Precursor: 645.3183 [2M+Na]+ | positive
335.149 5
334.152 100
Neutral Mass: 311.1634
Formula: C18H21N3O2
Fragments: 334.152 C18H21N3NaO2+
Instrument: Bruker timsTOF Pro 2
Collision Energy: 40 eV
Ccs: 270.2
